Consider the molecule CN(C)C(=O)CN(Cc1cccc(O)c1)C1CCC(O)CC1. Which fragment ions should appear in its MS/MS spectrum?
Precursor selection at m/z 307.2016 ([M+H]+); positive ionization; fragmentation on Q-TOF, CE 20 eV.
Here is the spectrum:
Large [>30%]	307.2023 [C17H27N2O3+] 209.1295 [C11H17N2O2+] 234.1494 [C14H20NO2+]
Medium [5-30%]	136.0767 [C8H10NO+] 107.0502 [C7H7O+]
Small [<5%]	199.1447 [C10H19N2O2+]
